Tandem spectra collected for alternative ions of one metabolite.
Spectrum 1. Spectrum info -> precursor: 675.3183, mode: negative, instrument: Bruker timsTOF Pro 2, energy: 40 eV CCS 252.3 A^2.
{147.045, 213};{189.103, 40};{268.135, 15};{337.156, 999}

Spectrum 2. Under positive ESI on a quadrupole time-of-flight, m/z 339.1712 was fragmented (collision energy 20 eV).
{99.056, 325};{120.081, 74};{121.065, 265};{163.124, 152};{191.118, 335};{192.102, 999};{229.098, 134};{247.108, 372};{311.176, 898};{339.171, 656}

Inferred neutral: 338.1628 from 675.3183 as [2M-H]-, 338.1639 from 339.1712 as [M+H]+
1. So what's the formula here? C20H22N2O3
2. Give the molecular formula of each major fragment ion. from the [M+H]+ precursor, 311.176 C19H23N2O2+, 247.108 C13H15N2O3+, 192.102 C11H14NO2+, 191.118 C11H15N2O+, 99.056 C4H7N2O+
3. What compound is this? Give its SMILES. c1(C)ccc(CC(=O)N2CCNC(=O)C2c2cccc(C)c2)cc1O
